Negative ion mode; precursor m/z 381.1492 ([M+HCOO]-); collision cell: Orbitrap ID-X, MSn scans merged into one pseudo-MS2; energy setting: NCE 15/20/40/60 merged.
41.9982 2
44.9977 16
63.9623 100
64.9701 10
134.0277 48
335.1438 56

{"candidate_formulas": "C17H24N2O3S (+0.7 ppm), C17H21F5O (-0.8 ppm), C7H20ClF3N10 (-0.9 ppm), C15H26FO5P (+2.4 ppm), C13H23F2N4O2P (-5.0 ppm); 25 CHNOPSFCl formulas within 5 ppm", "formula": "C17H24N2O3S", "fragments": "335.1438 C17H23N2O3S-; 134.0277 C4H8NO2S-; 63.9623 O2S-", "neutral_losses": "CH2O2 (formic acid from the adduct) to 335.1438", "diagnostic_ions": "41.9982 = cyanate", "smiles": "O=C(NC(c1ccccc1)C1CCCC1)N1CCS(=O)(=O)CC1"}
